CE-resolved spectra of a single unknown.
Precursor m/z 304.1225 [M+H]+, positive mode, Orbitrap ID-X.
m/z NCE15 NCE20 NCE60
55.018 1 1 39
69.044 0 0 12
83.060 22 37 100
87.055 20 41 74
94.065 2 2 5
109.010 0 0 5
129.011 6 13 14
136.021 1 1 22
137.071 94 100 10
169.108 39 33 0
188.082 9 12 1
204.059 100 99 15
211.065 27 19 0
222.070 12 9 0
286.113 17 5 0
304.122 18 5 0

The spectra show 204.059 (C10H10N3S+) as the strongest signal at low energy, with 83.060 (C4H7N2+) taking its place at high energy.
formula: C14H17N5OS
smiles: Cc1cnn(CCC(=O)NNC(=S)Nc2ccccc2)c1
